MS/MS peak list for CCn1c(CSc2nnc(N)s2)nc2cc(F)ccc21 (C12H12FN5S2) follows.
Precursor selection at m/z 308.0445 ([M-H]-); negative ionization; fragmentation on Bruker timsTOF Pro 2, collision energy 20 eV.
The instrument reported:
- s > 30 %: 308.0450, 130.9620
- m 5–30 %: 209.0553, 208.0478
- w ≤ 5 %: 97.9821, 89.9479
Ion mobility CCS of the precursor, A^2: 165.1
